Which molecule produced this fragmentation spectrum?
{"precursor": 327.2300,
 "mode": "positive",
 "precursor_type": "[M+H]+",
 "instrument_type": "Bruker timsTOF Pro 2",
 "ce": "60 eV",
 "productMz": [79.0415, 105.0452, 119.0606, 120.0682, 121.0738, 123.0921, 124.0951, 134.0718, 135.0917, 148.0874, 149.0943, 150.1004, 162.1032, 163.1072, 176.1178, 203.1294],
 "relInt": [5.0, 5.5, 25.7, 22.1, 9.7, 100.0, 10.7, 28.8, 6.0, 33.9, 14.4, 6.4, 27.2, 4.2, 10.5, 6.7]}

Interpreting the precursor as [M+H]+ gives M = 327.2300 - 1.0073, i.e. 326.2227 Da.
18 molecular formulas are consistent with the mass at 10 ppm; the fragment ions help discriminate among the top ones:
C15H27FN6O -1.0 ppm, 88%
C18H26N6 +2.5 ppm, 90%
C17H31ClN4 -3.1 ppm, 47%
C17H30N2O4 +6.6 ppm, 59%
C15H30N6S -7.8 ppm, 88%
In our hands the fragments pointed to C18H26N6: +2.5 ppm, RDBE 9.
Top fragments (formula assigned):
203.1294 C11H15N4+, loss of C7H12N2
176.1178 C10H14N3+, loss of C8H13N3
162.1032 C9H12N3+, loss of C9H15N3
148.0874 C8H10N3+, loss of C10H17N3
135.0917 C8H11N2+, loss of C10H16N4
134.0718 C7H8N3+, loss of C11H19N3
123.0921 C7H11N2+, loss of C11H16N4
120.0682 C7H8N2+, loss of C11H19N4
119.0606 C7H7N2+, loss of C11H20N4
Confirmed: Cc1nn(C)c(C)c1CN1CCN(c2ccnc(C3CC3)n2)CC1 (C18H26N6).
